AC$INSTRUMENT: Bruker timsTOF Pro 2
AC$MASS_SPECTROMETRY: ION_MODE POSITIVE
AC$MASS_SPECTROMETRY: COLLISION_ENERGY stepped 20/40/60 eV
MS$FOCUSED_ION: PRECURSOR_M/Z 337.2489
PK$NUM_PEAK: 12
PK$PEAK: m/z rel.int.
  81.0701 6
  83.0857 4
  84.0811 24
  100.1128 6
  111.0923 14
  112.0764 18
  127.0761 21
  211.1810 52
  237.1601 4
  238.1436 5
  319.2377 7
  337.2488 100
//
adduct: [M+H]+
neutral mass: 336.2413
precursor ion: C19H33N2O3+
fragments: 211.1810 C12H23N2O+, 127.0761 C7H11O2+, 84.0811 C5H10N+
diagnostic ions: 84.0811 = tetrahydropyridinium (piperidine type)
formula: C19H32N2O3
rdbe: 5
groups: amide; piperidine
smiles: CC1CC(C(=O)N2CCCC(C(=O)NC3CCCCC3)C2)CCO1
